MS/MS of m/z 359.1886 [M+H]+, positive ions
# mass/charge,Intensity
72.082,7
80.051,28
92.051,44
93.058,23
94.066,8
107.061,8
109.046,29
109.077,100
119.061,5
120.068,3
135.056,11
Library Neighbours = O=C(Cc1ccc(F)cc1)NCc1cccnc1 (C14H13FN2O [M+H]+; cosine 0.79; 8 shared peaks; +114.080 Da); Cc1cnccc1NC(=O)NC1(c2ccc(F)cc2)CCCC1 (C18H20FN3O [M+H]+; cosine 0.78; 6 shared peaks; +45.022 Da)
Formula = C19H23FN4O2
Precursor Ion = C19H24FN4O2+
Smiles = CCCC(NC(=O)NCc1ccc(F)cc1)C(=O)NCc1cccnc1
Name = 2-({[(4-fluorophenyl)methyl]carbamoyl}amino)-N-[(pyridin-3-yl)methyl]pentanamide
Instrument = Bruker timsTOF Pro 2
Collision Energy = 60 eV
Ccs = 179.5
